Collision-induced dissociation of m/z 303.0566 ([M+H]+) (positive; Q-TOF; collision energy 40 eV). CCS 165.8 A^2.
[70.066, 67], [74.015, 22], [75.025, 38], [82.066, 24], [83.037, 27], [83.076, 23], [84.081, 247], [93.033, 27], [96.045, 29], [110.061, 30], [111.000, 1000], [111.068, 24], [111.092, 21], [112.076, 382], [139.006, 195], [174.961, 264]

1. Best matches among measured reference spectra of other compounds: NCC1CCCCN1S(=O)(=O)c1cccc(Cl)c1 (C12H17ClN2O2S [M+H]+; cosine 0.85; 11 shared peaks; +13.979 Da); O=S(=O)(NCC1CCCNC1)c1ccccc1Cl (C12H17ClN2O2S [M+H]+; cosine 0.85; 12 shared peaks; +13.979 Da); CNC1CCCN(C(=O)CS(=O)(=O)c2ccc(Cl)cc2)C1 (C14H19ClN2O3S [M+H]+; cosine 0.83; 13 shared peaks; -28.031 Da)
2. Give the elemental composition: C12H15ClN2O3S
3. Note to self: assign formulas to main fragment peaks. 174.961 C6H4ClO2S+, 112.076 C6H10NO+, 111.000 C6H4Cl+
4. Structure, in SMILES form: C1CC(NS(=O)(=O)c2ccccc2Cl)C(C)NC1=O
5. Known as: 2-chloro-N-(2-methyl-6-oxopiperidin-3-yl)benzene-1-sulfonamide
